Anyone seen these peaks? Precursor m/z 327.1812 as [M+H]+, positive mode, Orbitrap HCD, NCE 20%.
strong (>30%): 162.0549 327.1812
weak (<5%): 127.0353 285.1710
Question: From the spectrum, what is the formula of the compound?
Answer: C18H22N4O2
Question: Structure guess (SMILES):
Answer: CC(=O)Nc1ccc(C(=O)N2CCCC(c3cnn(C)c3)C2)cc1
